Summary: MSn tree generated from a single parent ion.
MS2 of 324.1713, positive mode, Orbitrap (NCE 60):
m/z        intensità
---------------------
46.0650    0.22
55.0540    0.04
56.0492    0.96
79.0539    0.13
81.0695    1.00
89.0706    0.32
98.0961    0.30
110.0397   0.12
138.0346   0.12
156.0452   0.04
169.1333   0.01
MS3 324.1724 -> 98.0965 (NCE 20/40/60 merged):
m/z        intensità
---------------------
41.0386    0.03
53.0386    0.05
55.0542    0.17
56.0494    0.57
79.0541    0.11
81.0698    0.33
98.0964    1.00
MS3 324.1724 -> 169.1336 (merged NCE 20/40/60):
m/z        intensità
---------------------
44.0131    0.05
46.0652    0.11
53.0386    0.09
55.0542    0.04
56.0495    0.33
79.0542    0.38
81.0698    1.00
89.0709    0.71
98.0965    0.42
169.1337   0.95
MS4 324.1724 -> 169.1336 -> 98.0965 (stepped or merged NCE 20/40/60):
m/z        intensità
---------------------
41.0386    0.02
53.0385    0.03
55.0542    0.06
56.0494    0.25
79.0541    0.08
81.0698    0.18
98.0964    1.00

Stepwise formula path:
C16H23FN3O3+ -(C10H11FN2O3)-> C6H12N+
C16H23FN3O3+ -(C7H6FNO2)-> C9H17N2O+ -(C3H5NO)-> C6H12N+
Anyone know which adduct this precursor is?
[M+H]+
Neutral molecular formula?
C16H22FN3O3
Enter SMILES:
CCNC(=O)NC1CCCC(OC(=O)Nc2ccc(F)cc2)C1
